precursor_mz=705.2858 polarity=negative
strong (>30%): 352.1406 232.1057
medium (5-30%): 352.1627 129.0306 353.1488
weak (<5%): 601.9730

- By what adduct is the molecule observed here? [2M-H]-
- Molecular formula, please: C16H18F3N5O
- Precursor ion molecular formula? C32H35F6N10O2-
- MS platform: Bruker timsTOF Pro 2
- CE: stepped 20/40/60 eV
- Collision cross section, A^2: 248.7
